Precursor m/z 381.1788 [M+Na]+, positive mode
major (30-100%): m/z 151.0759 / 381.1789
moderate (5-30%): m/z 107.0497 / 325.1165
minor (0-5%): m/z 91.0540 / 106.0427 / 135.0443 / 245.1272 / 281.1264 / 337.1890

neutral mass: 358.1893
candidate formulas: C12H28ClFN6O3 (+0.1 ppm), C20H26N2O4 (+0.9 ppm), C13H32ClN4O3P (-1.3 ppm), C15H29F3N2O2S (-1.7 ppm), C13H23FN8O3 (+5.2 ppm); 53 CHNOPSFCl formulas within 10 ppm
formula: C20H26N2O4
fragments: 325.1165 C16H18N2NaO4+, 281.1264 C15H18N2NaO2+, 151.0759 C9H11O2+, 107.0497 C7H7O+, 91.0540 C7H7+
neutral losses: C4H8 (butene) to 325.1165
diagnostic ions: 107.0497 = hydroxybenzyl; 91.0540 = benzyl/tropylium
smiles: COc1ccc(COC(=O)c2cc(C3CC3)n(C(C)(C)C)n2)cc1OC
instrument: Bruker timsTOF Pro 2
collision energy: stepped 20/40/60 eV
ccs: 204.1
